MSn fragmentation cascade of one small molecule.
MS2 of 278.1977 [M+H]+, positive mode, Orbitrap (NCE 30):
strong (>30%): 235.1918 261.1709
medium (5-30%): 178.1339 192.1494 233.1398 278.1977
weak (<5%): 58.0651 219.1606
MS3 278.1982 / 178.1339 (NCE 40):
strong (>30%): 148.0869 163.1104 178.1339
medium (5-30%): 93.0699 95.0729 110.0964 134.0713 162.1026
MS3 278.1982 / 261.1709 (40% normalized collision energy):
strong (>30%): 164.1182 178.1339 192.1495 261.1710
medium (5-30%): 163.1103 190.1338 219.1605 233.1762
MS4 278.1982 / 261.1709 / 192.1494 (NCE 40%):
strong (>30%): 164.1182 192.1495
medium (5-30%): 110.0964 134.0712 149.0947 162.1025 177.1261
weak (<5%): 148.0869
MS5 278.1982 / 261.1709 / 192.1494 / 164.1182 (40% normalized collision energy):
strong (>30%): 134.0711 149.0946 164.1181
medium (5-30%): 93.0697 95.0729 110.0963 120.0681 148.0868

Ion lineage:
C14H24N5O+, minus C4H8N2O gives C10H16N3+
C14H24N5O+, minus H3N gives C14H21N4O+, minus C3H3NO gives C11H18N3+, minus C2H4 gives C9H14N3+
1. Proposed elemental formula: C14H23N5O
2. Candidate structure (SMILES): CC(C)(C)c1ccnc(N2CCCN(C(N)=O)CC2)n1
3. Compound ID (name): 4-(4-tert-butylpyrimidin-2-yl)-1,4-diazepane-1-carboxamide
